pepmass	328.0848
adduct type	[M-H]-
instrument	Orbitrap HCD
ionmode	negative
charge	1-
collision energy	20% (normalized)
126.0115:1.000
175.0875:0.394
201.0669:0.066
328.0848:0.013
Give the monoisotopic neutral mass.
329.0931
Molecular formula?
C17H16ClN3O2
Product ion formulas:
201.0669 C11H9N2O2-, 175.0875 C10H11N2O-, 126.0115 C6H5ClN-
What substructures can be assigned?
lactam, urea, benzene ring, aryl chloride
What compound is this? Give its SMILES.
O=C(Nc1ccc(Cl)cc1)Nc1ccc(N2CCCC2=O)cc1
